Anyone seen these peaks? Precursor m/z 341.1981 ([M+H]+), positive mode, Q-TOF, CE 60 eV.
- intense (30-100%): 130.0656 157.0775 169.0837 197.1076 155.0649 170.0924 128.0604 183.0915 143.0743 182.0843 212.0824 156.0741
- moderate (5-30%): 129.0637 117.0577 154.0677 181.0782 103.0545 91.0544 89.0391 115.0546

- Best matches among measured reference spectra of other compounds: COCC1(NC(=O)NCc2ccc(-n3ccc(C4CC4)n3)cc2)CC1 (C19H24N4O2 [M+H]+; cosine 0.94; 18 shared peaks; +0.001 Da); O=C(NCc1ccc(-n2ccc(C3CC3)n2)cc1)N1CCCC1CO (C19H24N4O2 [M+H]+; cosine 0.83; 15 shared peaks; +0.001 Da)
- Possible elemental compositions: C11H26ClFN8O (+1.8 ppm), C19H24N4O2 (+2.6 ppm), C14H25ClN8 (+5.2 ppm), C18H28O6 (+6.6 ppm), C12H29FN6S2 (+8.5 ppm); 37 CHNOPSFCl formulas within 10 ppm
- Formula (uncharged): C19H24N4O2
- Precursor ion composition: C19H25N4O2+
- Are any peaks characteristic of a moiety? 91.0544 = benzyl/tropylium
- Which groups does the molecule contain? urea, benzene ring, pyrazole
- Output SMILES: O=C(NCc1ccc(-n2ccc(C3CC3)n2)cc1)NC1CCCOC1
